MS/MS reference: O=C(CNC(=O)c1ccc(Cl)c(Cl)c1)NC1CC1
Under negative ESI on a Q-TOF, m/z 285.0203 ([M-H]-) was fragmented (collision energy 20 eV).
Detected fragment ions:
<pre>
111.057 : 14 C5H7N2O-
139.052 : 68 C6H7N2O2-
144.962 : 13 C6H3Cl2-
166.007 : 6 C8H5ClNO-
183.971 : 8 C8H4Cl2N-
201.984 : 27 C8H6Cl2NO-
227.963 : 27 C9H4Cl2NO2-
285.021 : 100 C12H11Cl2N2O2-
</pre>
